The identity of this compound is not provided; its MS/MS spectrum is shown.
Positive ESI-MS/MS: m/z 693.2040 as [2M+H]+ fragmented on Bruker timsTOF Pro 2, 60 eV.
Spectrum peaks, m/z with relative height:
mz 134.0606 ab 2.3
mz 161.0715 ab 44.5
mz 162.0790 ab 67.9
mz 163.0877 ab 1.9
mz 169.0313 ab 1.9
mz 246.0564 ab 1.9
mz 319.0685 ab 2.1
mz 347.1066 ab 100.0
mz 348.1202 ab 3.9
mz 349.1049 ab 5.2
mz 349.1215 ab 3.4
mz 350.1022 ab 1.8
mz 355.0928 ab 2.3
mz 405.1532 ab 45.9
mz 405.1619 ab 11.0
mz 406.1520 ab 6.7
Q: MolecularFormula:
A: C17H18N2O4S
Q: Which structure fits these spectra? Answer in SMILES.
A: CCOc1ccc(S(=O)(=O)Nc2ccc3c(c2)CCC(=O)N3)cc1
